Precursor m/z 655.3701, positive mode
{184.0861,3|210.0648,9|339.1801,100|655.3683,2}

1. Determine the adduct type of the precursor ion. [2M+Na]+
2. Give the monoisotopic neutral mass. 316.1899
3. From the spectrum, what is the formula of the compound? C17H24N4O2
4. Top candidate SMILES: COC(C)(CNC(=O)NCc1cn2cc(C)ccc2n1)C1CC1
5. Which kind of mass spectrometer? Bruker timsTOF Pro 2
6. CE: 20/40/60 eV combined
7. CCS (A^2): 262.6
